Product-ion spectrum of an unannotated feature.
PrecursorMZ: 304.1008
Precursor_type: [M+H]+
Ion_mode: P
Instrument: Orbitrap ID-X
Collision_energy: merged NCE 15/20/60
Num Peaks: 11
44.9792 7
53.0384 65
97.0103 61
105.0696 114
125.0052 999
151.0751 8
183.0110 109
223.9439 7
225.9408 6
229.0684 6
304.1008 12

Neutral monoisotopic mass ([M+H]+): 304.1008 - 1.0073 = 303.0935 Da
20 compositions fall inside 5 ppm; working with C16H17NO3S (+2.0 ppm; RDBE 9).
Key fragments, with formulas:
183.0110 C8H7O3S+, loss of C8H11N
125.0052 C6H5OS+, loss of C10H13NO2
105.0696 C8H9+, loss of C8H9NO3S
97.0103 C5H5S+, loss of C11H13NO3
Formula C16H17NO3S - structure Cc1cccc(CNC(=O)COC(=O)c2ccc(C)s2)c1.
